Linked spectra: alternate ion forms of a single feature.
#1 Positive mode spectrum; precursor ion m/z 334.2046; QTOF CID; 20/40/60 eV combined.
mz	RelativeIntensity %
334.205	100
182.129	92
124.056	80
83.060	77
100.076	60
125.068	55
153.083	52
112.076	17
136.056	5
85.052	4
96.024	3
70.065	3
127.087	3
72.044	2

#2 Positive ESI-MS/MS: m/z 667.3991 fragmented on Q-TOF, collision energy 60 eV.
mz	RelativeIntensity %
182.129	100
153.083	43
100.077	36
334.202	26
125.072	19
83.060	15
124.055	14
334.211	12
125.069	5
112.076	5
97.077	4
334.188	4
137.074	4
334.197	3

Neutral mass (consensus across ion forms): 333.1973 from 334.2046 as [M+H]+, 333.1959 from 667.3991 as [2M+H]+
State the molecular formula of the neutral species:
C17H24FN5O
Fragment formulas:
from the [M+H]+ precursor, 182.129 C9H16N3O+, 153.083 C8H10FN2+, 124.056 C7H7FN+, 100.076 C5H10NO+, 83.060 C4H7N2+
In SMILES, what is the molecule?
CC(NCC1OCCN(C)C1c1cncn1C)c1cncc(F)c1
